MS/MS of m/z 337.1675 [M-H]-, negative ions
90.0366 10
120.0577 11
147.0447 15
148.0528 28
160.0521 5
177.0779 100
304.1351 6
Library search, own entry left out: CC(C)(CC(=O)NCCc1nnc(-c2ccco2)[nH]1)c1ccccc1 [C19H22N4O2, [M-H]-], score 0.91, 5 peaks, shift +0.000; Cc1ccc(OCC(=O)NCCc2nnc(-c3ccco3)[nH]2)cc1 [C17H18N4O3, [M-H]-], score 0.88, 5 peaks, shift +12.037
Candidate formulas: C19H22N4O2 (+1.5 ppm), C15H28ClFN2O3 (-7.3 ppm), C14H20F2N8 (-9.2 ppm); 40 CHNOPSFCl formulas within 10 ppm
What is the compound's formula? C19H22N4O2
Fragment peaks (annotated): 304.1351 C18H16N4O-; 177.0779 C8H9N4O-; 160.0521 C8H6N3O-; 148.0528 C7H6N3O-; 120.0577 C6H6N3-
Give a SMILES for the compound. CCCC(C(=O)NCCc1nnc(-c2ccco2)[nH]1)c1ccccc1
Instrument: Bruker timsTOF Pro 2
CE: 40 eV
Collision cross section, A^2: 194.9
